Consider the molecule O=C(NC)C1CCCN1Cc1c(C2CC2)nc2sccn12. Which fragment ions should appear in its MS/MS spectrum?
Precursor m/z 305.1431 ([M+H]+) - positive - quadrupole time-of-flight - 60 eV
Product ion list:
70.0657; 100.0% <C4H8N+> | 100.0097; 14.0% | 111.0022; 20.0% | 117.0580; 15.7% | 137.0176; 20.5% <C6H5N2S+> | 150.0349; 25.8% | 165.0493; 33.6% <C8H9N2S+> | 177.0495; 23.6% <C9H9N2S+>
